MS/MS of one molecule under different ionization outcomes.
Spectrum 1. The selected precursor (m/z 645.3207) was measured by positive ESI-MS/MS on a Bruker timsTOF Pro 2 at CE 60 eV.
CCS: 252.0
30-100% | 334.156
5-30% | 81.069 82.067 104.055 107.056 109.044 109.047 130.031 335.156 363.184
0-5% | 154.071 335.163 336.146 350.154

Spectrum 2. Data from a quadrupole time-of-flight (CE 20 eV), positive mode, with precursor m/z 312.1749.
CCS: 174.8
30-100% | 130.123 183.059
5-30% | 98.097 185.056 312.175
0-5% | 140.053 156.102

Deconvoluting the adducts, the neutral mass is 311.1657 from 645.3207 as [2M+Na]+, 311.1676 from 312.1749 as [M+H]+.
Anyone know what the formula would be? C15H25N3O2S
Formula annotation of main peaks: from the [2M+Na]+ precursor, 334.156 C15H25N3NaO2S+, 81.069 C6H9+
Predicted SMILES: s1c(CC)cnc1CCNC(=O)N1CCC(C)C(OC)C1
What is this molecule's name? N-[2-(5-ethyl-1,3-thiazol-2-yl)ethyl]-3-methoxy-4-methylpiperidine-1-carboxamide
